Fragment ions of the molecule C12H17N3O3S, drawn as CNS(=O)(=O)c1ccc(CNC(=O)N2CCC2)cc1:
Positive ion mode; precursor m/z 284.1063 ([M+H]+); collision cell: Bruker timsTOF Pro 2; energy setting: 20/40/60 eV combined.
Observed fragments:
77.0392 = 7
78.0465 = 5
84.0448 = 20
89.0390 = 4
90.0464 = 2
91.0551 = 9
104.0500 = 2
105.0579 = 3
107.0498 = 6
118.0657 = 2
119.0737 = 7
120.0817 = 100
178.0868 = 2
189.1031 = 39
201.0692 = 2
205.0979 = 42
255.0791 = 2
284.1071 = 49
